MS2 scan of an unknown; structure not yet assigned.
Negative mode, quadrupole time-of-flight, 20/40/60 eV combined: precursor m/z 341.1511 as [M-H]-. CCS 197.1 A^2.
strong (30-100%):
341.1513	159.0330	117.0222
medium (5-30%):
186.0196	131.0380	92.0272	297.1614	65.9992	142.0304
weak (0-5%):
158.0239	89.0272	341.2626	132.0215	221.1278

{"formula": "C19H22N2O4", "smiles": "O=C(c1cc(-c2cccc(O)c2)on1)N1CCC(C2CCOC2)CC1"}
